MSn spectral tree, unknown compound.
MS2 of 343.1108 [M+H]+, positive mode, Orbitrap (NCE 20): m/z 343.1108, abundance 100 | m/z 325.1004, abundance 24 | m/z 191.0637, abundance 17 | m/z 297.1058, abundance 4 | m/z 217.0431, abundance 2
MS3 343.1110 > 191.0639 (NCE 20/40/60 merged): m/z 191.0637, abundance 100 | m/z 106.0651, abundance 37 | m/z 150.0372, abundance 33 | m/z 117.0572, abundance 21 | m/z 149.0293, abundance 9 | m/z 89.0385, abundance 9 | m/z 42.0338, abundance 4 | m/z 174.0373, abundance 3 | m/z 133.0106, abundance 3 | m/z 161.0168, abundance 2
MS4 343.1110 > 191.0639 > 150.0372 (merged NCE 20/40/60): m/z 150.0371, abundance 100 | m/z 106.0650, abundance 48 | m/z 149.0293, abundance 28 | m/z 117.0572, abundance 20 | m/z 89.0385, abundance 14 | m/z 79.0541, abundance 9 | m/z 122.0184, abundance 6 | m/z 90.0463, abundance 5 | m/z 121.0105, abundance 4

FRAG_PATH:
C18H19N2O3S+ -(C8H8O3)-> C10H11N2S+ -(C2H3N)-> C8H8NS+
Formula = C18H18N2O3S
Smiles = OC(=O)C1CC=CCC1C(=O)Nc1ccc(-c2csc(C)n2)cc1
